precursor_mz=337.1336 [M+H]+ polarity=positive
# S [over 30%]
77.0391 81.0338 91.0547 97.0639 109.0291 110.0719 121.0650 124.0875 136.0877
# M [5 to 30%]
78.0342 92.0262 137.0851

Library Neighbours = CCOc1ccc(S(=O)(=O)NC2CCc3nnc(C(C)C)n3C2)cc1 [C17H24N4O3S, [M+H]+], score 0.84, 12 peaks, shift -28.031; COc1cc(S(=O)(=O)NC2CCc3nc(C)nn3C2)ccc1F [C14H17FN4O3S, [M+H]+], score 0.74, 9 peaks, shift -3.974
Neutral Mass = 336.1256
Formula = C15H20N4O3S
Groups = sulfonamide; benzene ring
Smiles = CCOc1ccc(S(=O)(=O)NC2CCc3nnc(C)n3C2)cc1
Instrument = Bruker timsTOF Pro 2
Collision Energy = 60 eV
Ccs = 181.0
